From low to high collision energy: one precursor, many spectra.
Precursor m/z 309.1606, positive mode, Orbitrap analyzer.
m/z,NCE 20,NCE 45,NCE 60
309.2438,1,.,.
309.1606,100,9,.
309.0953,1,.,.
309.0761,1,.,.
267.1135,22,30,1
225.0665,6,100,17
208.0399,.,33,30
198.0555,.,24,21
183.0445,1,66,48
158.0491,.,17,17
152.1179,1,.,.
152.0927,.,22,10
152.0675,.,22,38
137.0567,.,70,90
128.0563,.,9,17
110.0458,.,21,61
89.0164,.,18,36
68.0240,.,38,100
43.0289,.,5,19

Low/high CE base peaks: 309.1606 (C12H21N8S+) / 68.0240 (C2H2N3+).
adduct	[M+H]+
formula	C12H20N8S
name	6-[3-(METHYLSULFANYL)-1H-1,2,4-TRIAZOL-1-YL]-N2,N4-BIS(PROPAN-2-YL)-1,3,5-TRIAZINE-2,4-DIAMINE
smiles	CSc1ncn(-c2nc(NC(C)C)nc(NC(C)C)n2)n1
